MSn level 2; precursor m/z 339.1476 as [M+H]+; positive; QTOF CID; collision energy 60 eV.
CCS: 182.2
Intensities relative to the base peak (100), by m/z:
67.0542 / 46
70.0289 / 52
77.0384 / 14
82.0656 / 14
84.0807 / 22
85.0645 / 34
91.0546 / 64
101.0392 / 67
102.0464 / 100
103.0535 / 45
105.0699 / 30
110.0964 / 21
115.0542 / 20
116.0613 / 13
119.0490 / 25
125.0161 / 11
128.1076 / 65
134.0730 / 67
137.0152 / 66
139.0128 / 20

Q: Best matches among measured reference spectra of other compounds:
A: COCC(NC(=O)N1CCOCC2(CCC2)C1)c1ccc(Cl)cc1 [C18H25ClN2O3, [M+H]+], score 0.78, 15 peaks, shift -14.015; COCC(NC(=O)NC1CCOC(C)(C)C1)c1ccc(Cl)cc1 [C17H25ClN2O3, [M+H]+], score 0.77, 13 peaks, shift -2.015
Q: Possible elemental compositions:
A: C17H23ClN2O3 (+1.8 ppm), C11H23F4N2O3P (+6.2 ppm), C17H26Cl2F2 (+7.0 ppm); 53 CHNOPSFCl formulas within 10 ppm
Q: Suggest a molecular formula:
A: C17H23ClN2O3
Q: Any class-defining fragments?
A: 91.0546 = benzyl/tropylium
Q: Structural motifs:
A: methoxy, urea, benzene ring, morpholine, aryl chloride
Q: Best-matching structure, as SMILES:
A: COCC(NC(=O)N1CCOC2CCCC21)c1ccc(Cl)cc1
Q: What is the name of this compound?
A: (4aR,7aS)-N-[1-(4-chlorophenyl)-2-methoxyethyl]-octahydrocyclopenta[b][1,4]oxazine-4-carboxamide
